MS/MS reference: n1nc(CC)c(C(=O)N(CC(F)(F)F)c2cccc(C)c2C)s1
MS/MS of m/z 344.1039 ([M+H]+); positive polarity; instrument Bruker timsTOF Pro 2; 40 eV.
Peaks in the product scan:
  77.040|61
  79.056|83
  103.055|74
  105.071|1000
  115.033|42
  121.066|47
  132.082|35
  147.068|37 "C9H9NO+"
  157.102|24
  162.072|57
  182.079|27
  202.085|1000 "C10H11F3N+"
  230.079|733 "C11H11F3NO+"
  282.111|38
  300.069|42
  344.105|543 "C15H17F3N3OS+"
